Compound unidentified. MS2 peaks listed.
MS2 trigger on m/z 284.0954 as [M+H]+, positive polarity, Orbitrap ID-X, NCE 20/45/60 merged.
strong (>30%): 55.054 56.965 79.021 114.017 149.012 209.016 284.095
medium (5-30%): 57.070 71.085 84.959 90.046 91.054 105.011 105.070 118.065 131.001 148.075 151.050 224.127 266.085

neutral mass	283.0878
precursor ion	C13H18NO4S+
fragments	266.085 C13H16NO3S+; 79.021 C2H7OS+; 55.054 C4H7+
neutral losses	H2O (water) to 266.085
diagnostic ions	91.054 = benzyl/tropylium; 57.070 = butyl cation
formula	C13H17NO4S
rdbe	6
groups	carboxylic acid, sulfonamide, benzene ring
smiles	O=C(O)c1cccc(CCNS(=O)(=O)CC2CC2)c1
